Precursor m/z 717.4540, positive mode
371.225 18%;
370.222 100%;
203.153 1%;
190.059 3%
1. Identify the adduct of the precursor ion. [2M+Na]+
2. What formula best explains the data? C18H29N5O2
3. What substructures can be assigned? tertiary amine, urea, piperazine
4. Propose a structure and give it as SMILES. Cc1noc(CCCNC(=O)N2CCN(C3CC4CCC3C4)CC2)n1
5. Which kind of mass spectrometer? Bruker timsTOF Pro 2
6. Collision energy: 20/40/60 eV combined
7. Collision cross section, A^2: 276.6
